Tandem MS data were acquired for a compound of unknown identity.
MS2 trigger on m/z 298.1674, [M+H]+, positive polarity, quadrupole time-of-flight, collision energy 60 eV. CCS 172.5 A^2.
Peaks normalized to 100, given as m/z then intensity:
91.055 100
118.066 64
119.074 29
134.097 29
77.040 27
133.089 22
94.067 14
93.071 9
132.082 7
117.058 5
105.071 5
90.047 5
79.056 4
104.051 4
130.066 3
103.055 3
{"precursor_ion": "C16H20N5O+", "diagnostic_ions": "91.055 = benzyl/tropylium; 77.040 = phenyl", "formula": "C16H19N5O", "rdbe": "10", "groups": "aniline nitrogen, benzene ring, pyrimidine", "smiles": "c12c(C)noc1ncnc2N(C)Cc1cccc(N(C)C)c1"}
